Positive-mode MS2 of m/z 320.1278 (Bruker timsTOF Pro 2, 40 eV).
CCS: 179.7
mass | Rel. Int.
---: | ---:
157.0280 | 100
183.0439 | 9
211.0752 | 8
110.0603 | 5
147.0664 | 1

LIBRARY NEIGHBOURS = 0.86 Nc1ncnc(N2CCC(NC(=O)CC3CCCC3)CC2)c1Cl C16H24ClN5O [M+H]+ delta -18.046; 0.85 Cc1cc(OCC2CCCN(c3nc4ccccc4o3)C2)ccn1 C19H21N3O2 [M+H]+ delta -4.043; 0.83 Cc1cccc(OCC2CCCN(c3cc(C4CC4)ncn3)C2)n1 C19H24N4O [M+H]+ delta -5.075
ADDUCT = [M+H]+
CANDIDATE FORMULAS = C18H19F2NS (-0.3 ppm), C15H18ClN5O (+1.7 ppm), C14H23Cl2N3O (-4.1 ppm), C16H21N3S2 (+8.9 ppm); 49 CHNOPSFCl formulas within 10 ppm
FORMULA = C15H18ClN5O
FRAGMENTS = 211.0752 C9H12ClN4+, 183.0439 C7H8ClN4+, 157.0280 C5H6ClN4+, 110.0603 C6H8NO+
SMILES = Cc1cnccc1OC1CCN(c2ncnc(N)c2Cl)CC1
NAME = 5-chloro-6-{4-[(3-methylpyridin-4-yl)oxy]piperidin-1-yl}pyrimidin-4-amine
